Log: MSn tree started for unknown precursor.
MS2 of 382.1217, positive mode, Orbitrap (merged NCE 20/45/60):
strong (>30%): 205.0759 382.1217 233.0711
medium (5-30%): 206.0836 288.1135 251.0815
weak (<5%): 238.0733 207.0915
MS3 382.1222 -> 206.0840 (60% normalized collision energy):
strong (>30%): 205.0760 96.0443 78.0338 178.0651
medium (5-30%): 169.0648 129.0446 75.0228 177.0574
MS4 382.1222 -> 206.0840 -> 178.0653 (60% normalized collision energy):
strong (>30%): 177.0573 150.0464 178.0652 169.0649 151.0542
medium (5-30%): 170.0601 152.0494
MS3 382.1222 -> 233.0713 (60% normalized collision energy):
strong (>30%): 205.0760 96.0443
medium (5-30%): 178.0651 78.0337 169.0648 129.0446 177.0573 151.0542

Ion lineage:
C20H20N3O3S+ -(C5H11NO2S)-> C15H9N2O+
Adduct	[M+H]+
Formula	C20H19N3O3S
Class	Carboxylic acids and derivatives / Amino acids, peptides, and analogues
Smiles	S(C)CCC(NC(=O)c1cc(-c2ccccn2)nc2ccccc12)C(=O)O
